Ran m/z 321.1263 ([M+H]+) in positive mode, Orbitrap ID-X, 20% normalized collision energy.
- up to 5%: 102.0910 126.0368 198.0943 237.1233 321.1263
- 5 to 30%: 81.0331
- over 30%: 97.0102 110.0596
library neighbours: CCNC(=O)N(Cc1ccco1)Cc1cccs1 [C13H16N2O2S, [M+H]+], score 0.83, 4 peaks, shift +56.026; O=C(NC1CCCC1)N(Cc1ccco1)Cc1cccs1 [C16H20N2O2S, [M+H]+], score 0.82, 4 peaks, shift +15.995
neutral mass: 320.1195
formula: C16H20N2O3S
smiles: O=C(NC1CCOCC1)N(Cc1ccoc1)Cc1cccs1
